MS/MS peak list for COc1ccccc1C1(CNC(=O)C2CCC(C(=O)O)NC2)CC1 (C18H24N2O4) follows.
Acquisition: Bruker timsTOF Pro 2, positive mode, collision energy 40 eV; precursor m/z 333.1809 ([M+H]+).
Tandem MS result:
161.097 | 100 C11H13O+; 105.071 | 66 C8H9+;
178.123 | 44 C11H16NO+; 98.061 | 42 C5H8NO+;
128.071 | 38 C6H10NO2+; 133.065 | 33 C9H9O+;
146.073 | 29 C10H10O+; 82.066 | 27 C5H8N+;
91.055 | 26 C7H7+; 121.066 | 18 C8H9O+;
119.050 | 15 C8H7O+; 110.061 | 12 C6H8NO+
Ion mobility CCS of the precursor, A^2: 180.7
